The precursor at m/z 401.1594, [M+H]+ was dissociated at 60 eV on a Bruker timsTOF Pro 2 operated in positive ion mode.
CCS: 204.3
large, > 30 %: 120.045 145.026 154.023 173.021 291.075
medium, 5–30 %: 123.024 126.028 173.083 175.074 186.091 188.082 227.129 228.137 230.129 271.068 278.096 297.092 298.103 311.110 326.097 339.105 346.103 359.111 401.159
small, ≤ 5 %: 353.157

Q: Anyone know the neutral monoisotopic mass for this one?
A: 400.1511
Q: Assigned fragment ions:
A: 173.021 C8H4F3O+, 145.026 C7H4F3+, 120.045 C7H6NO+
Q: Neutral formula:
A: C21H19F3N4O
Q: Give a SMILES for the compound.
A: O=C(Nc1ccc(-c2nnc3n2CCCCC3)cc1)c1ccc(C(F)(F)F)cc1
